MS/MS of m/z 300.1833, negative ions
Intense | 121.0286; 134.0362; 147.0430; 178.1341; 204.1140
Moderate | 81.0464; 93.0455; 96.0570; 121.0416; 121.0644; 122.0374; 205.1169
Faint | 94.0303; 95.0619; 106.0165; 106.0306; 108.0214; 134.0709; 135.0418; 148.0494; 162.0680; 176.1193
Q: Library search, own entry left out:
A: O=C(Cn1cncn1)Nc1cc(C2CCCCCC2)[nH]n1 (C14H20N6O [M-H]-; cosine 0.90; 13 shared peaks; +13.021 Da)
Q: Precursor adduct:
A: [M-H]-
Q: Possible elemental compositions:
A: C16H23N5O (+1.0 ppm), C13H24FN5O2 (-2.7 ppm), C10H25F2N5O3 (-6.5 ppm); 9 CHNOPSFCl formulas within 10 ppm
Q: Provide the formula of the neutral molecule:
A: C16H23N5O
Q: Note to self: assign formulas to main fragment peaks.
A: 204.1140 C11H14N3O-; 178.1341 C10H16N3-; 147.0430 C7H5N3O-; 134.0362 C6H4N3O-; 121.0416 C6H5N2O-; 121.0286 C5H3N3O-; 93.0455 C5H5N2-; 81.0464 C4H5N2-
Q: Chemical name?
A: N-(5-cycloheptyl-1H-pyrazol-3-yl)-2-(2-methyl-1H-imidazol-1-yl)acetamide
Q: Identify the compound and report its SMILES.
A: Cc1nccn1CC(=O)Nc1cc(C2CCCCCC2)[nH]n1
Q: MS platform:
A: Bruker timsTOF Pro 2
Q: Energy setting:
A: 60 eV
Q: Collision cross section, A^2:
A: 184.0
